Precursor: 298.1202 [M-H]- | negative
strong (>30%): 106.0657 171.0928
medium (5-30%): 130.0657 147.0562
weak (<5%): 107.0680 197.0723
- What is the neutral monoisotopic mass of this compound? 299.1270
- Possible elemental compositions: C16H17N3O3 (+1.6 ppm), C11H18ClN7O (+4.5 ppm), C10H19F2N3O5 (-6.0 ppm); 32 CHNOPSFCl formulas within 10 ppm
- Suggest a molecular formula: C16H17N3O3
- Unsaturation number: 10
- Assigned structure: Cc1ccccc1-n1ncc(C(=O)NC2(C(=O)O)CC2)c1C
- Instrument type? Bruker timsTOF Pro 2
- Collision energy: 40 eV
- CCS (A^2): 252.8
